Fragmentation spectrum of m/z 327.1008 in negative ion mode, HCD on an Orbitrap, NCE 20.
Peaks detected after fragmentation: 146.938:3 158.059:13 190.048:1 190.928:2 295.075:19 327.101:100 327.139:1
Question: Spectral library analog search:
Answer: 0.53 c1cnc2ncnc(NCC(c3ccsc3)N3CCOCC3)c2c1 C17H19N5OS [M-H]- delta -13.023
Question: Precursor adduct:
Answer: [M-H]-
Question: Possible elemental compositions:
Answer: C17H16F4O2 (-1.7 ppm), C17H17ClN4O (-3.1 ppm), C14H20N2O5S (-3.7 ppm); 33 CHNOPSFCl formulas within 5 ppm
Question: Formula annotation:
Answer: C17H17ClN4O
Question: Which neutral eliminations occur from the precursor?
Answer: CH4O (methanol) to 295.075
Question: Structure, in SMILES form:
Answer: COC(C)(CNc1ncnc2cnccc12)c1cccc(Cl)c1
